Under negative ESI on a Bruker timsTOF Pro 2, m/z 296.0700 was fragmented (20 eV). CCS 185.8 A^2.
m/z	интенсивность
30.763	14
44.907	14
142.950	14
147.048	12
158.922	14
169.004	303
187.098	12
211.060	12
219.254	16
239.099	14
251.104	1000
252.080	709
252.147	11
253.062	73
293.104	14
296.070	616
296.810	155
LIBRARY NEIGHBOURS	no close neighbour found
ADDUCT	[M-H]-
FORMULA	C14H16ClNO4
FRAGMENTS	253.062 C13H14ClO3-, 252.080 C13H15ClNO2-
NEUTRAL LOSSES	CHNO (isocyanic acid) to 253.062, CO2 (carbon dioxide) to 252.080
SMILES	Cc1cccc(C(=O)N2CCOCC2CC(=O)O)c1Cl
NAME	2-[4-(2-chloro-3-methylbenzoyl)morpholin-3-yl]acetic acid
